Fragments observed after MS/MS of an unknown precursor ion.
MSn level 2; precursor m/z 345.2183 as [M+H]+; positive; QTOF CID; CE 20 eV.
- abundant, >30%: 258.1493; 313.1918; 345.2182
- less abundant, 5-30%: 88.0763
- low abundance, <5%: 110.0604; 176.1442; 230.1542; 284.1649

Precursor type [M+H]+; M(neutral) = 345.2183 - 1.0073 = 344.2110 Da.
A 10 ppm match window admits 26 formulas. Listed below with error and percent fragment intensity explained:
C20H28N2O3 +3.0 ppm, 100%
C14H29N6O2P +6.0 ppm, 100%
C13H25FN8O2 +7.5 ppm, 100%
Parsimony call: C20H28N2O3 (+3.0 ppm, RDBE 8) beats C14H29N6O2P, which covers the fragments equally but needs more heteroatom kinds.
Explained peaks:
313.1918 C19H25N2O2+, loss of methanol (CH4O)
258.1493 C16H20NO2+, loss of C4H9NO
88.0763 C4H10NO+, loss of C16H19NO2
Annotated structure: 4-(4-benzylpiperidine-1-carbonyl)-1-(2-methoxyethyl)pyrrolidin-2-one (C20H28N2O3), COCCN1CC(C(=O)N2CCC(Cc3ccccc3)CC2)CC1=O
Exact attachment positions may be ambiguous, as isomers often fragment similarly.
